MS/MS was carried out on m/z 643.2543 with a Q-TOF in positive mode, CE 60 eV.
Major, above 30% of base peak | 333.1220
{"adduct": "[2M+Na]+", "formula": "C18H18N2O3", "fragments": "333.1220 C18H18N2NaO3+"}
